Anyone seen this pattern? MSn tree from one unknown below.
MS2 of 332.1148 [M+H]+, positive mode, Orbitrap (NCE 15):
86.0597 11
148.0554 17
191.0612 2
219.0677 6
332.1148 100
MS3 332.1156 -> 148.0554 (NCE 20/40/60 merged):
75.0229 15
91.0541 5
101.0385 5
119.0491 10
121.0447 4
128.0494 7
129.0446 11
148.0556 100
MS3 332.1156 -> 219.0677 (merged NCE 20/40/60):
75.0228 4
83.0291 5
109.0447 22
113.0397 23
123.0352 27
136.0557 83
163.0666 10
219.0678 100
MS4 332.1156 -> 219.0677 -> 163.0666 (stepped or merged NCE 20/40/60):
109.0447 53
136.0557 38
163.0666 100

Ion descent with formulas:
C15H15FN5O3+ -(C5H7NO2)-> C10H8FN4O+ -(CN2O)-> C9H8FN2+
Which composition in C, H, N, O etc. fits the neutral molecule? C15H14FN5O3. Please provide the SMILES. Cc1c(N2C(=O)C3CC(O)CN3C2=O)nnn1-c1ccc(F)cc1.
